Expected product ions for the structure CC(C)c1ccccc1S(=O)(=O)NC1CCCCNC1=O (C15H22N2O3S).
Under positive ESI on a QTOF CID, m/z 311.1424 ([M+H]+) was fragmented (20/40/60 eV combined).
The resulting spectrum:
s >30% | 84.081 / 91.055 / 135.027 / 147.027 / 148.034 / 149.042 / 165.037 / 191.049 / 293.132 / 311.143
m 5-30% | 103.055 / 109.011 / 111.092 / 134.019 / 137.042 / 183.048
